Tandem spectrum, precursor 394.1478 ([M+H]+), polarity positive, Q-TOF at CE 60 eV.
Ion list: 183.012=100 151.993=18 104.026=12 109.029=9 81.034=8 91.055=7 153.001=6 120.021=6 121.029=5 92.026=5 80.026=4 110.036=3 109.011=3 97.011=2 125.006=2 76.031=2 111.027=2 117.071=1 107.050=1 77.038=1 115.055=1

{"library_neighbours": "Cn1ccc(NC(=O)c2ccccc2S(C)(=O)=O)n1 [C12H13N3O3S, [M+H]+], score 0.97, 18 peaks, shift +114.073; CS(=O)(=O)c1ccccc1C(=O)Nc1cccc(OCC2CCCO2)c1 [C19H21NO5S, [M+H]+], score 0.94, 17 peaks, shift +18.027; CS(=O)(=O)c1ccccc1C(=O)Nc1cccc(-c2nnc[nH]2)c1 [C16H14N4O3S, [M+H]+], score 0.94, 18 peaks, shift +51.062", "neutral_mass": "393.1399", "formula": "C23H23NO3S", "precursor_ion": "C23H24NO3S+", "smiles": "CS(=O)(=O)c1ccccc1C(=O)NCCC(c1ccccc1)c1ccccc1"}
